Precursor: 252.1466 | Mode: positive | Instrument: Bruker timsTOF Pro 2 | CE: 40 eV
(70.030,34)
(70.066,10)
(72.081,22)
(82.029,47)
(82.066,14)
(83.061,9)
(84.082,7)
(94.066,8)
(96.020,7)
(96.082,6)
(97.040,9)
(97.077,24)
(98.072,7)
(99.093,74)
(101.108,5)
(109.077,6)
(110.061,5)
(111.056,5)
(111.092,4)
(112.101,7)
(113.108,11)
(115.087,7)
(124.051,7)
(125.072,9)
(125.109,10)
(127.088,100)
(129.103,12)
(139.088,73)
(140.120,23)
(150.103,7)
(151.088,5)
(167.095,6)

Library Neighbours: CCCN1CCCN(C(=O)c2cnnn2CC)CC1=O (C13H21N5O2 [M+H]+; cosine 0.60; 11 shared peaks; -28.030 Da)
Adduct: [M+H]+
Neutral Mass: 251.1382
Formula: C11H17N5O2
Name: 4-(1-ethyl-1H-1,2,3-triazole-5-carbonyl)-1,6-dimethylpiperazin-2-one
Smiles: CCn1nncc1C(=O)N1CC(=O)N(C)C(C)C1
